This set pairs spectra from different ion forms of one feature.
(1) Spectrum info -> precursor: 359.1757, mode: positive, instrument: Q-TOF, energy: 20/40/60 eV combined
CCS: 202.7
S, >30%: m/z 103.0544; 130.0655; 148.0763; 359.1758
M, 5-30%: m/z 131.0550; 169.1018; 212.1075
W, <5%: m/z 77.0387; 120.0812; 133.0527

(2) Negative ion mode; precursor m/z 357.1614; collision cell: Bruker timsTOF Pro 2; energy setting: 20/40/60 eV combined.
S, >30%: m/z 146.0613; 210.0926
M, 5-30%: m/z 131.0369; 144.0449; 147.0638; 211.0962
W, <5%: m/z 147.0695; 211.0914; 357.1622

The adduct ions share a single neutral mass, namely 358.1684 from 359.1757 as [M+H]+; 358.1687 from 357.1614 as [M-H]-.
Question: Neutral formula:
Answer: C23H22N2O2
Question: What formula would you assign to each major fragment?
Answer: from the [M-H]- precursor, 210.0926 C14H12NO-; 146.0613 C9H8NO-; 144.0449 C9H6NO-; 131.0369 C8H5NO-
Question: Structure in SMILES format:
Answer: Cc1cccc(-c2cccc(C(=O)NC3CCCc4[nH]c(=O)ccc43)c2)c1
Question: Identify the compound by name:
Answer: 3'-methyl-N-(2-oxo-1,2,5,6,7,8-hexahydroquinolin-5-yl)-[1,1'-biphenyl]-3-carboxamide
